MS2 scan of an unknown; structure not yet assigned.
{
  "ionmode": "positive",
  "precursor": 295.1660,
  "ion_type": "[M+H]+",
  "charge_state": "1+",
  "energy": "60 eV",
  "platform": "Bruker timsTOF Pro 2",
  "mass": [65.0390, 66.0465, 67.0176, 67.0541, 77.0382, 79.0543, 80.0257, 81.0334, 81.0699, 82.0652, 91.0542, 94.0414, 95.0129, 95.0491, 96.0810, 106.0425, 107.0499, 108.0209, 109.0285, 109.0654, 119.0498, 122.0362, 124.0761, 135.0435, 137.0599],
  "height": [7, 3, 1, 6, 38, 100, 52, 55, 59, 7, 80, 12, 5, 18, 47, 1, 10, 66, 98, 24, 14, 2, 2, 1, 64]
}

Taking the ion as [M+H]+, the neutral mass is 295.1660 - 1.0073 = 294.1587 Da.
Exam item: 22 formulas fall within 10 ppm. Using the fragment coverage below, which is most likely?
C16H18N6 -1.9 ppm, 61%
C15H22N2O4 +2.6 ppm, 100%
C13H19FN6O -5.8 ppm, 91%
C9H23N6O3P +6.1 ppm, 60%
C15H23ClN4 -8.2 ppm, 97%
Formula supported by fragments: C15H22N2O4, +2.6 ppm, RDBE 6.
Fragment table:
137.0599 C8H9O2+, loss of C7H14N2O2
109.0285 C6H5O2+, loss of C9H18N2O2
108.0209 C6H4O2+, loss of C9H19N2O2
96.0810 C6H10N+, loss of C9H13NO4
91.0542 C7H7+, loss of C8H16N2O4
81.0699 C6H9+, loss of C9H14N2O4
81.0334 C5H5O+, loss of C10H18N2O3
80.0257 C5H4O+, loss of C10H19N2O3
79.0543 C6H7+, loss of C9H16N2O4
Proposed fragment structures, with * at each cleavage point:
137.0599 *C(=O)c1ccoc1CCC
109.0285 *Cc1occc1C(*)=O
108.0209 *Cc1occc1C(*)=O
81.0334 *Cc1occc1*
Everything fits CCCc1occc1C(=O)N1CCCC(O)(CC(N)=O)C1, a C15H22N2O4 molecule.
Without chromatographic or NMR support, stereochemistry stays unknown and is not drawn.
